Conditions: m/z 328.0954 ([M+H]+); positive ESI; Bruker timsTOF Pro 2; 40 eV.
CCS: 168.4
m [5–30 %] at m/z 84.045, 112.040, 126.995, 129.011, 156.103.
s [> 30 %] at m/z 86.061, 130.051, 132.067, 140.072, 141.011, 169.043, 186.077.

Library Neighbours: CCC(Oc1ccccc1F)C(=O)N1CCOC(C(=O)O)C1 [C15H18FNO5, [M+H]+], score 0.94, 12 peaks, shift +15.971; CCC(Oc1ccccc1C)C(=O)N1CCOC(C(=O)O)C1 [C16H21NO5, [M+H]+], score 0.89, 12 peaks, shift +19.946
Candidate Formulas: C15H18ClNO5 (+2.4 ppm), C9H18F4NO5P (+6.9 ppm), C15H19Cl2N3O (-7.3 ppm), C18H14FNO4 (-7.8 ppm); 65 CHNOPSFCl formulas within 10 ppm
Formula: C15H18ClNO5
Precursor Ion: C15H19ClNO5+
Fragments: 169.043 C9H10ClO+, 141.011 C7H6ClO+, 132.067 C5H10NO3+, 130.051 C5H8NO3+, 86.061 C4H8NO+
Smiles: CCC(Oc1ccccc1Cl)C(=O)N1CCOC(C(=O)O)C1
